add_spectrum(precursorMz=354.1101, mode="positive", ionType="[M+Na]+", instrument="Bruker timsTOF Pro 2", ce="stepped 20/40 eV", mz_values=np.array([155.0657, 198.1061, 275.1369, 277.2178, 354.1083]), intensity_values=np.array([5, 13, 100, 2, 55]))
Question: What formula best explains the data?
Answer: C13H21N3O5S
Question: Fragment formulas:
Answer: 275.1369 C13H20N2NaO3+
Question: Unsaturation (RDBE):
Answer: 5
Question: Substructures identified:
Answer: ester, methoxy, tertiary amine, sulfonamide, furan
Question: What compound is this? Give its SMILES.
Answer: COC(=O)c1oc(CN2CCCN(S(N)(=O)=O)CC2)cc1C
Question: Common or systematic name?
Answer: methyl 3-methyl-5-[(4-sulfamoyl-1,4-diazepan-1-yl)methyl]furan-2-carboxylate
